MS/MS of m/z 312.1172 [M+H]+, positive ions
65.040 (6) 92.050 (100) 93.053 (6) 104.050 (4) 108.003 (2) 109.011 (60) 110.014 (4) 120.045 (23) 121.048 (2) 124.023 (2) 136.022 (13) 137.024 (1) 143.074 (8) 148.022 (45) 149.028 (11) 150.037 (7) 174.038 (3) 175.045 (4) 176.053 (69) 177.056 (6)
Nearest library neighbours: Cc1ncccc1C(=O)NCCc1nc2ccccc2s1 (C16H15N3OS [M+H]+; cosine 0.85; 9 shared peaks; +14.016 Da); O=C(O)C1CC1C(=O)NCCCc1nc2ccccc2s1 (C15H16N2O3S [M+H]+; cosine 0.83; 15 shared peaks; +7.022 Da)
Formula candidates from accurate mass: C12H20F2NO4P (+0.4 ppm), C17H17N3OS (+2.2 ppm), C15H19FNO3P (+4.1 ppm), C13H23ClFNO2S (-7.3 ppm), C10H19F5NO2P (+8.3 ppm); 41 CHNOPSFCl formulas within 10 ppm
Predicted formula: C17H17N3OS
Proposed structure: Cc1ncccc1C(=O)NC(C)Cc1nc2ccccc2s1
Instrument: Bruker timsTOF Pro 2
Energy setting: 60 eV
Collision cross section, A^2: 173.7
